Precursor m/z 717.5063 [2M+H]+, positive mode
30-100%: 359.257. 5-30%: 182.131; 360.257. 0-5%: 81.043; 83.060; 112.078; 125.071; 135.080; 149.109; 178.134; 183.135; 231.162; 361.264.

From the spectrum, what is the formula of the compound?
C19H30N6O
Major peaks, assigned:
359.257 C19H31N6O+; 178.134 C10H16N3+; 125.071 C6H9N2O+
What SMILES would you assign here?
C1COC(CNCc2ccnn2C2CCCC2)C(c2cncn2C)N1C
Instrument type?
Bruker timsTOF Pro 2
Collision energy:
20/40/60 eV combined
Collision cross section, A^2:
264.3
